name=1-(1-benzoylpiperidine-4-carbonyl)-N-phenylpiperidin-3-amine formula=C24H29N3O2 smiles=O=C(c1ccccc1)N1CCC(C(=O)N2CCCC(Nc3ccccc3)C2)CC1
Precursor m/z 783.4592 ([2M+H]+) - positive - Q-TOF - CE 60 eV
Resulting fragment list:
84.081; I=4 "C5H10N+"
105.035; I=34 "C7H5O+"
108.047; I=4
216.102; I=38 "C13H14NO2+"
392.233; I=100 "C24H30N3O2+"
Collision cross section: 286.4
